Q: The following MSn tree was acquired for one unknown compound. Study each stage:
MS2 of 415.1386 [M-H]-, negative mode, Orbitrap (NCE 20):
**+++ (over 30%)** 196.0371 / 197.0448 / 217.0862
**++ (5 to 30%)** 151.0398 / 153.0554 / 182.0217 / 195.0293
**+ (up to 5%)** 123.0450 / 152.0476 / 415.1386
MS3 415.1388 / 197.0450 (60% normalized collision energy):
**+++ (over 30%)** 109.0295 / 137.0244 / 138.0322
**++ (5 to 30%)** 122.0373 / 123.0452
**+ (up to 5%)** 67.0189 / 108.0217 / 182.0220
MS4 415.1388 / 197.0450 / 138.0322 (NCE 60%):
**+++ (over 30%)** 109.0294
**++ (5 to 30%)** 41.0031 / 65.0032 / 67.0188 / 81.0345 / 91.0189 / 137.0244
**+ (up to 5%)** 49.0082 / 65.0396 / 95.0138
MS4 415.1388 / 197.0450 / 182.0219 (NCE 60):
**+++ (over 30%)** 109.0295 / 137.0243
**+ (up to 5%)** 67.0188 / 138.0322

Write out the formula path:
C22H23O8-, minus C13H14O3 gives C9H9O5-, minus C2H3O2 gives C7H6O3-
C22H23O8-, minus C13H14O3 gives C9H9O5-, minus CH3 gives C8H6O5-
1. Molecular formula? C22H24O8
2. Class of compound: Organoheterocyclic compounds > Azaphilones
3. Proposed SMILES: CC1(O)C(=O)C2=C(C=C(C=CC)OC2)CC1OC(=O)c1c(O)cc(OC)c(O)c1C
